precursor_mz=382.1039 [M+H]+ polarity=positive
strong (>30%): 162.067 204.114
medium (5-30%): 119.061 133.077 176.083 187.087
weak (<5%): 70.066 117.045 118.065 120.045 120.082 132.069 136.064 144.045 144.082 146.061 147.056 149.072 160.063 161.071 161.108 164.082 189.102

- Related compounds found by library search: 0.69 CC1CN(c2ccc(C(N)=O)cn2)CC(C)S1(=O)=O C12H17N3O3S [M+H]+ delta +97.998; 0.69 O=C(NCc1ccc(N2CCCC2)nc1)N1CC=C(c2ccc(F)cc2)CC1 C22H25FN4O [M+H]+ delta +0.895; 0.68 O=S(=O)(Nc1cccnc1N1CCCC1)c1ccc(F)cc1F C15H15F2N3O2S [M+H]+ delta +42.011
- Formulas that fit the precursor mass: C12H20F5N3OS2 (-0.5 ppm), C13H21Cl2N5O4 (-1.1 ppm), C17H17F2N3O3S (+2.0 ppm), C10H23NO12S (+6.6 ppm); 149 CHNOPSFCl formulas within 10 ppm
- What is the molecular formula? C17H17F2N3O3S
- Identify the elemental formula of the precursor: C17H18F2N3O3S+
- Annotate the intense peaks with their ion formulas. 147.056 C8H7N2O+
- Structure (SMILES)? NC(=O)c1ccc(N2CCCC2)c(NS(=O)(=O)c2ccc(F)cc2F)c1
- Instrument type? Bruker timsTOF Pro 2
- CE: 60 eV
- Collision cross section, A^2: 179.2
